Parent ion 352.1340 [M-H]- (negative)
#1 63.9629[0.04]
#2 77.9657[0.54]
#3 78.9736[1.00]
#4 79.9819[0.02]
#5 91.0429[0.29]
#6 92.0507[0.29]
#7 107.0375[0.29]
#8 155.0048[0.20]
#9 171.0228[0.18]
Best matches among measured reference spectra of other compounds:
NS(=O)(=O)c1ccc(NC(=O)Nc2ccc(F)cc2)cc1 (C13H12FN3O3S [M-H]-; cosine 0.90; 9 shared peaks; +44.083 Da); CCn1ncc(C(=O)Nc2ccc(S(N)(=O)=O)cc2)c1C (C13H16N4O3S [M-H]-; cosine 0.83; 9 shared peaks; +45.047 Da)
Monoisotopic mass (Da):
353.1409
Composition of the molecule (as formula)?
C16H23N3O4S
Annotate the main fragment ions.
107.0375 C6H5NO-, 92.0507 C6H6N-, 91.0429 C6H5N-, 78.9736 HNO2S-, 77.9657 NO2S-
SMILES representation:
CCC1CCCC(NC(=O)C(=O)Nc2ccc(S(N)(=O)=O)cc2)C1
Assigned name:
N-(3-ethylcyclohexyl)-N'-(4-sulfamoylphenyl)ethanediamide
MS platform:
Bruker timsTOF Pro 2
CE:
60 eV
Collision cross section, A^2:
198.1
